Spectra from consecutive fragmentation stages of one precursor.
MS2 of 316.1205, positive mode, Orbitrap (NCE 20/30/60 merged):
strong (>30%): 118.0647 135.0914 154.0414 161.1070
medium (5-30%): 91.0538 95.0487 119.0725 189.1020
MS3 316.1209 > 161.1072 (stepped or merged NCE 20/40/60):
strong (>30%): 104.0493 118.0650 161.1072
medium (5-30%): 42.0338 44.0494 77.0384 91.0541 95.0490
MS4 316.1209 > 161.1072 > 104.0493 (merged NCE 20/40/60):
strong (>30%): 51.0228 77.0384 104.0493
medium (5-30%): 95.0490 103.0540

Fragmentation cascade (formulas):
C17H19ClN3O+ -(C7H6ClNO)-> C10H13N2+ -(C3H7N)-> C7H6N+
Question: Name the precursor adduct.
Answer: [M+H]+
Question: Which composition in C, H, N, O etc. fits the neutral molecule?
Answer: C17H18ClN3O
Question: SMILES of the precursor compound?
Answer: CC(=NNC(=O)C(C)Nc1cccc(Cl)c1)c1ccccc1
